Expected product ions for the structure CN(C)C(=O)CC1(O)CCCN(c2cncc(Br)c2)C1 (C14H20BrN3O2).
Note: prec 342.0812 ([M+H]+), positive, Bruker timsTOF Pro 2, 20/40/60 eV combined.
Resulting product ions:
large (> 30 %):
251.018, 324.071, 342.082
medium (5–30 %):
147.092, 184.971, 234.987, 235.994, 255.013
small (≤ 5 %):
72.045, 140.107, 155.945, 171.092, 208.971, 279.013
CCS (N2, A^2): 172.8
